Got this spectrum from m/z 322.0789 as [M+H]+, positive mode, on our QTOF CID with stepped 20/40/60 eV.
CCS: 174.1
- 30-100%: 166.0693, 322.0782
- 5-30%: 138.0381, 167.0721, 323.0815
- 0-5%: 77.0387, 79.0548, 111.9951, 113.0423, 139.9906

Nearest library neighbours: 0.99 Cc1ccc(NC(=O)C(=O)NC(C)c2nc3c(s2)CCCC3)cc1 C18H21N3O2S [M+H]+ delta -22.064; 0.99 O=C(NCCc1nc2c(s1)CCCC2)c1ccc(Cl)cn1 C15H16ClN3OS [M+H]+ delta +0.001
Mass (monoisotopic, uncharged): 321.0703
Which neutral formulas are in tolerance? C12H14ClF6N (-0.8 ppm), C15H16ClN3OS (+4.2 ppm), C8H10F3N9S (-4.9 ppm), C11H20N3O2PS2 (-5.7 ppm), C17H17Cl2NO (+9.0 ppm); 75 CHNOPSFCl formulas within 10 ppm
Elemental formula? C15H16ClN3OS
Major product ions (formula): 166.0693 C9H12NS+; 138.0381 C7H8NS+
What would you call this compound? 3-chloro-N-[2-(4,5,6,7-tetrahydro-1,3-benzothiazol-2-yl)ethyl]pyridine-4-carboxamide
Candidate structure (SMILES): O=C(NCCc1nc2c(s1)CCCC2)c1ccncc1Cl
